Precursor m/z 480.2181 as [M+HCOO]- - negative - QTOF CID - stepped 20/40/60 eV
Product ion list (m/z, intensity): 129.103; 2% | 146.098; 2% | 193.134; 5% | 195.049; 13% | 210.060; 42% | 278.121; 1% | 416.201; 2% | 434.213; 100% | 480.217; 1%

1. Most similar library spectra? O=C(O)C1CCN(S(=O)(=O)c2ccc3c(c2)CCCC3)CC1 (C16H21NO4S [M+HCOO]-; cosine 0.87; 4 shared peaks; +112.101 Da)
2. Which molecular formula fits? C22H33N3O4S
3. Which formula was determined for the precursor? C23H34N3O6S-
4. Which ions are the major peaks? 434.213 C22H32N3O4S-; 210.060 C10H12NO2S-; 195.049 C10H11O2S-; 193.134 C11H17N2O-
5. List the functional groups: amide; sulfonamide; benzene ring; piperidine
6. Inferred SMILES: CC(C)(C)C(NC(=O)C1CCN(S(=O)(=O)c2ccc3c(c2)CCCC3)CC1)C(N)=O
